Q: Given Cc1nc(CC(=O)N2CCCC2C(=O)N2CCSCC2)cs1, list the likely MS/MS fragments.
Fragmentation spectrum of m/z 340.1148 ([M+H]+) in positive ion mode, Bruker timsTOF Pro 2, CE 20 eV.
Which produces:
#Mass  I  annotation
209.075  100  C10H13N2OS+
237.069  48  C11H13N2O2S+
340.115  40  C15H22N3O2S2+
201.106  8  C9H17N2OS+
70.065  8  C4H8N+
211.072  6
239.067  4
140.017  3  C6H6NOS+
